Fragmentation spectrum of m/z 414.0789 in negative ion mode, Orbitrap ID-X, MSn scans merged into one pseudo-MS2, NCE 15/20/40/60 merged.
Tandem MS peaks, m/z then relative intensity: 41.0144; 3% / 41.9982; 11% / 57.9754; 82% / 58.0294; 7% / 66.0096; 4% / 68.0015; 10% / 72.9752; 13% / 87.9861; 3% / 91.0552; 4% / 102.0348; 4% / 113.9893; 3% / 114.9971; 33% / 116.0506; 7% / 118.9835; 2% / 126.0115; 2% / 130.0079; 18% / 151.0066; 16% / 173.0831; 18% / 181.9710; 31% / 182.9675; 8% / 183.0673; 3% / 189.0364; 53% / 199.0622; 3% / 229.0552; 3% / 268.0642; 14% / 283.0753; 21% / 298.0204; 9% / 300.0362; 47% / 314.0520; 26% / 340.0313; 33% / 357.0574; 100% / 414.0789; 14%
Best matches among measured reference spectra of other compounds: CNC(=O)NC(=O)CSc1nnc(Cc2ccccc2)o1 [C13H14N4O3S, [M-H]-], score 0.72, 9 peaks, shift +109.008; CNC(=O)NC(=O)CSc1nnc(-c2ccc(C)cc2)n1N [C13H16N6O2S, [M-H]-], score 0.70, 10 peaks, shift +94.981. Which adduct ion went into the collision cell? [M-H]-. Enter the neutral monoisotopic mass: 415.0870. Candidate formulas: C9H22Cl2F2N7O3P (-1.2 ppm), C15H23ClFNO7S (-1.5 ppm), C19H18ClN5O2S (-1.9 ppm); 110 CHNOPSFCl formulas within 5 ppm. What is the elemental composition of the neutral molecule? C19H18ClN5O2S. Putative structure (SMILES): CNC(=O)NC(=O)CSc1nnc(Cc2ccccc2)n1-c1ccc(Cl)cc1.
